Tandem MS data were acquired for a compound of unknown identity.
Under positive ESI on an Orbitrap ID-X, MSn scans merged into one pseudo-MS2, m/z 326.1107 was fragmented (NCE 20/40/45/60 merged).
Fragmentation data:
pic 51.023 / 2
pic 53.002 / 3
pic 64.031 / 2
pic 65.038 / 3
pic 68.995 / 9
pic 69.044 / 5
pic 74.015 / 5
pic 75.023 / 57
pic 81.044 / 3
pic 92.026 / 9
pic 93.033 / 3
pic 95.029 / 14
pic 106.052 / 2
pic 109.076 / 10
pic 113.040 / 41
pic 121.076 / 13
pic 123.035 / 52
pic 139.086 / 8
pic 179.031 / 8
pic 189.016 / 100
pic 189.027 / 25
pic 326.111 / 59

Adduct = [M+H]+
Formula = C15H14F3N3O2
Smiles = O=C(c1cccc(OC(F)(F)F)c1)N1CC(Cn2ccnc2)C1
